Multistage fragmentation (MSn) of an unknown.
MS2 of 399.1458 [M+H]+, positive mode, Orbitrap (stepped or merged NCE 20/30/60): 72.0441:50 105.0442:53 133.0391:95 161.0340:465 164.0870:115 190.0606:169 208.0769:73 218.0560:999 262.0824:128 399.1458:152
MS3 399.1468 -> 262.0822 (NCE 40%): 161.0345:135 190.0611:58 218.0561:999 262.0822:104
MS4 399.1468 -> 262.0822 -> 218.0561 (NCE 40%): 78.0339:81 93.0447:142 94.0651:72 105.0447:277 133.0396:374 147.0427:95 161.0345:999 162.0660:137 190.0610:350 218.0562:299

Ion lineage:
C20H20FN4O4+ -(C8H8FN)-> C12H12N3O4+ -(C2H4O)-> C10H8N3O3+
1. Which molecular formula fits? C20H19FN4O4
2. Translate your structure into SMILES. Cn1c(=O)c2cc(C(=O)N3CCOC(c4ccccc4F)C3)cnc2n(C)c1=O
